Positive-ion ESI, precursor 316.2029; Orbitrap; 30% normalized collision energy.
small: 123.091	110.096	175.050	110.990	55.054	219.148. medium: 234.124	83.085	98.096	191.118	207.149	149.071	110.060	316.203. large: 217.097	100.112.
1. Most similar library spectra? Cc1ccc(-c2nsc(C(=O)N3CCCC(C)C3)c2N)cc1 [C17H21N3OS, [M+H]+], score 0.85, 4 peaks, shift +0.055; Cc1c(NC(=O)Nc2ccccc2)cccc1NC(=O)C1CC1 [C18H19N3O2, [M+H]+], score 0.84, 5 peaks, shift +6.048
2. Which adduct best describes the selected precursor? [M+H]+
3. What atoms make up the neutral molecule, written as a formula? C18H25N3O2
4. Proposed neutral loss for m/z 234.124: C6H10
5. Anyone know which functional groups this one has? amide; urea; benzene ring
6. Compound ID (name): N-(5-{[(cyclohexylamino)carbonyl]amino}-2-methylphenyl)cyclopropanecarboxamide
7. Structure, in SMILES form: Cc1ccc(NC(=O)NC2CCCCC2)cc1NC(=O)C1CC1
